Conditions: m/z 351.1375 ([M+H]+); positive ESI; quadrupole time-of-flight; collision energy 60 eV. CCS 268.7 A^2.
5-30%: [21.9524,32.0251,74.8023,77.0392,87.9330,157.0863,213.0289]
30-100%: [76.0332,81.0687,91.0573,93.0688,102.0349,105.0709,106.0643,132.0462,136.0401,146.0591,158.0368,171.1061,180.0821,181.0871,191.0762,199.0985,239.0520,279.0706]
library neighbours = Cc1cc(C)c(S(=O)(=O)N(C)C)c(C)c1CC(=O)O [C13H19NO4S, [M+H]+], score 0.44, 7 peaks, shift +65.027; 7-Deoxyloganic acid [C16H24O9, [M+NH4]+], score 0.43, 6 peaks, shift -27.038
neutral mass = 350.1300
candidate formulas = C17H22N2O4S (+0.6 ppm), C12H25F2O7P (-1.1 ppm), C14H23FN2O5S (-2.7 ppm); 80 CHNOPSFCl formulas within 10 ppm
formula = C17H22N2O4S
fragments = 279.0706 C14H15O4S+; 180.0821 C13H10N+; 158.0368 C10H6O2+; 146.0591 C9H8NO+; 106.0643 C7H8N+; 105.0709 C8H9+; 93.0688 C7H9+; 81.0687 C6H9+
smiles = NS(=O)(=O)c1ccc(N2CCCC3(CC=CCC3)C2)c(C(=O)O)c1
